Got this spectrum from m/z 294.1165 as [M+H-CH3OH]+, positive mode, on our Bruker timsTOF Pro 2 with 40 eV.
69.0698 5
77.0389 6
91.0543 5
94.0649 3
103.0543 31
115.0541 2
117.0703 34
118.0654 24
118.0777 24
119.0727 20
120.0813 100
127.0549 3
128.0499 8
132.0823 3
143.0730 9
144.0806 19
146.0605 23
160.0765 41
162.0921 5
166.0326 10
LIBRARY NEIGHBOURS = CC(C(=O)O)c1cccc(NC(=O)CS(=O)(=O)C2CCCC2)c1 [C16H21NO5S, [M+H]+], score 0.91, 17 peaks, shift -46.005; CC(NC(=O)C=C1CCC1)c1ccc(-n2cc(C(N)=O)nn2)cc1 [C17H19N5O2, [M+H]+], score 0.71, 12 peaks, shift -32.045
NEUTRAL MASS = 325.1348
FORMULA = C16H23NO4S
RDBE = 6
SMILES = COC(C)c1cccc(NC(=O)CS(=O)(=O)C2CCCC2)c1
NAME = 2-(cyclopentanesulfonyl)-N-[3-(1-methoxyethyl)phenyl]acetamide
